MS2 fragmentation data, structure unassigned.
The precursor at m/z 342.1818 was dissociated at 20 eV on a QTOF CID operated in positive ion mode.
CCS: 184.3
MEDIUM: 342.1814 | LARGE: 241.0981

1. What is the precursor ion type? [M+H]+
2. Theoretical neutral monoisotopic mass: 341.1739
3. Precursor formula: C19H24N3O3+
4. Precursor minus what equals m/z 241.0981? C5H11NO
5. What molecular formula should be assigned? C19H23N3O3
6. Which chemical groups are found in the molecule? amide; benzene ring; morpholine; pyrimidine
7. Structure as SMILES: CC1COCCN1C(=O)CCc1nc2ccccc2c(=O)n1C1CC1
